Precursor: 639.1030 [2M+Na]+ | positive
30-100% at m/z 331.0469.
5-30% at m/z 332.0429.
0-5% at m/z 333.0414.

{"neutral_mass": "308.0566", "formula": "C13H13FN4S2", "instrument": "Bruker timsTOF Pro 2", "collision_energy": "20 eV", "ccs": "228.6"}
